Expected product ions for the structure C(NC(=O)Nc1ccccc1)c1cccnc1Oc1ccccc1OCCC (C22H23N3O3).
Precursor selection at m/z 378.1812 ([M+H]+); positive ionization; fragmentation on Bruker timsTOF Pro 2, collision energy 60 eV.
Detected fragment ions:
<MZ>108.0455 117.0689 127.0552 139.0552 144.0818 154.0661 155.0553 172.0764 182.0612 184.0767 200.0717</MZ>
<abundance>202 193 638 252 258 999 403 439 225 323 280</abundance>
<ann>"C6H6NO+" "C9H9+" "" "" "C10H10N+" "C11H8N+" "" "C11H10NO+" "C12H8NO+" "C12H10NO+" "C12H10NO2+"</ann>
Collision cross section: 194.7
